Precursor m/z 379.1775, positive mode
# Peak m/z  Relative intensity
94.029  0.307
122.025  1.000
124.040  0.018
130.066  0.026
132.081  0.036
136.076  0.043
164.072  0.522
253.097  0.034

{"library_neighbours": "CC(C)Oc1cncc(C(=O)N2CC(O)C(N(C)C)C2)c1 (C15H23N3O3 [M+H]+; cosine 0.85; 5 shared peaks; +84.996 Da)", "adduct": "[M+H]+", "formula": "C21H22N4O3", "fragments": "164.072 C9H10NO2+; 122.025 C6H4NO2+; 94.029 C5H4NO+", "smiles": "Cc1nnc(C2Cc3ccccc3CN2C(=O)c2cncc(OC(C)C)c2)o1", "instrument": "Bruker timsTOF Pro 2", "collision_energy": "40 eV", "ccs": "195.9"}
